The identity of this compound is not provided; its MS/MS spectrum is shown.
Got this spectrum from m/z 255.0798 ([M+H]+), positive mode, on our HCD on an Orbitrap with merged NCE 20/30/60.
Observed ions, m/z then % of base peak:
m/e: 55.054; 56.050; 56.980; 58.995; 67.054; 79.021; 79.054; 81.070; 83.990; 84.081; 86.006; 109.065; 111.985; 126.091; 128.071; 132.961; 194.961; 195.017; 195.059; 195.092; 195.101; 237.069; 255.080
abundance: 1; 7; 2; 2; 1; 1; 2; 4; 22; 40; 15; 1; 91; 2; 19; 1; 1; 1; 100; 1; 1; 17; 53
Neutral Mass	254.0725
Neutral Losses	C2H4O2 (acetic acid) to 195.059
Diagnostic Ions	84.081 = tetrahydropyridinium (piperidine type)
Formula	C11H14N2O3S
Groups	carboxylic acid; amide; piperidine; thiazole
Smiles	O=C(O)CC1CCCCN1C(=O)c1cncs1
